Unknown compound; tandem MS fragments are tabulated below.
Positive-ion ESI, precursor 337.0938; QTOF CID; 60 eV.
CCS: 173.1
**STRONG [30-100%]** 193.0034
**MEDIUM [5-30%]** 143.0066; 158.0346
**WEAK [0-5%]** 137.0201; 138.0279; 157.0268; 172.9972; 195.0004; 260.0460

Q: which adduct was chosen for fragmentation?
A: [M+H]+
Q: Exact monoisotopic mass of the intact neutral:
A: 336.0852
Q: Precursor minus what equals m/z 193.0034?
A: C6H12N2O2
Q: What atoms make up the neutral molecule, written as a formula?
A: C14H16ClF3N2O2
Q: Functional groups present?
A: amide; methoxy; tertiary amine; benzene ring; pyrrolidine; trifluoromethyl; aryl chloride
Q: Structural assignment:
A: COC1CC(C(N)=O)N(Cc2cc(Cl)cc(C(F)(F)F)c2)C1
